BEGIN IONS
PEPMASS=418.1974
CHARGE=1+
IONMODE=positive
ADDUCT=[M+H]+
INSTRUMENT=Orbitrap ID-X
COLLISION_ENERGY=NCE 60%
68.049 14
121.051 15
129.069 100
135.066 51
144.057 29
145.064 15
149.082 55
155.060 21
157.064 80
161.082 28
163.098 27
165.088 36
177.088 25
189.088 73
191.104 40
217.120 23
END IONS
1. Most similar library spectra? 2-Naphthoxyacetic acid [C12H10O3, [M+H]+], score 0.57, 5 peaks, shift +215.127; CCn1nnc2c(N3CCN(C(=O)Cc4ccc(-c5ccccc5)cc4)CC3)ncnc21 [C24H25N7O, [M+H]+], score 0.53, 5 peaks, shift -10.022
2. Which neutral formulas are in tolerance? C16H34Cl2FN5S (+1.3 ppm), C14H33ClN5O5P (-1.6 ppm), C22H23N7O2 (-2.9 ppm), C20H22F3N7 (+3.0 ppm); 52 CHNOPSFCl formulas within 5 ppm
3. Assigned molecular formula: C22H23N7O2
4. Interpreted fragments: 191.104 C8H11N6+, 189.088 C8H9N6+, 165.088 C6H9N6+, 157.064 C11H9O+, 129.069 C10H9+
5. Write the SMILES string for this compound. CCn1nnc2c(N3CCN(C(=O)COc4ccc5ccccc5c4)CC3)ncnc21
